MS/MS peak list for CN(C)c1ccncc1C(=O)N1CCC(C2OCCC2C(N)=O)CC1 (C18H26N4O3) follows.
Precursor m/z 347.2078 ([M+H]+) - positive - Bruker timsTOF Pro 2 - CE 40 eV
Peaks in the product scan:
strong (>30%): 149.0720
medium (5-30%): 151.0875 121.0769 347.2081
weak (<5%): 133.0767
